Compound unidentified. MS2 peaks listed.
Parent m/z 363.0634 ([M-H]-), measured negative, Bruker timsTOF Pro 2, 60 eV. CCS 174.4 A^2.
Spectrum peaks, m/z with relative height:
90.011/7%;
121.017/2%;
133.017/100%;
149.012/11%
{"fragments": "133.017 C7H3NO2-", "formula": "C14H15F3N2O4S", "smiles": "FC(F)(F)C1CCCN(S(=O)(=O)c2ccc3[nH]c(=O)oc3c2)C1C", "name": "6-{[2-methyl-3-(trifluoromethyl)piperidin-1-yl]sulfonyl}-2,3-dihydro-1,3-benzoxazol-2-one"}
